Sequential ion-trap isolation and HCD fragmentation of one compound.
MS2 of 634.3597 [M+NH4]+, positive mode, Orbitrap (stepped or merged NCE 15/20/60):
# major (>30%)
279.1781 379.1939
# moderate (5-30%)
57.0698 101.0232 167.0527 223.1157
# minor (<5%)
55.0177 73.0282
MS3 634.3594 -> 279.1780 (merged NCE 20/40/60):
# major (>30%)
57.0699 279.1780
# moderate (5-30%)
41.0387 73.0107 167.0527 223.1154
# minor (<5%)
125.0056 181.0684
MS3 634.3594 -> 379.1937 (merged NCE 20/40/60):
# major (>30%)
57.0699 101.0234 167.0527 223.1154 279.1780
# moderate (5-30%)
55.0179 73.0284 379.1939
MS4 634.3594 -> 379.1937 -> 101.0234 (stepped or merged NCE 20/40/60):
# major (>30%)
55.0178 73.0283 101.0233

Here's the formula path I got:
C35H56NO5S2+ -(C18H29NO4S)-> C17H27OS+
C35H56NO5S2+ -(C14H25NOS)-> C21H31O4S+ -(C17H26OS)-> C4H5O3+
1. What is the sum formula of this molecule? C35H52O5S2
2. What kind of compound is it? Phenol esters
3. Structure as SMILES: CC(C)(Sc1cc(C(C)(C)C)c(O)c(C(C)(C)C)c1)Sc1cc(C(C)(C)C)c(OC(=O)CCC(=O)O)c(C(C)(C)C)c1
4. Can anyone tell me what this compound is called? Succinobucol
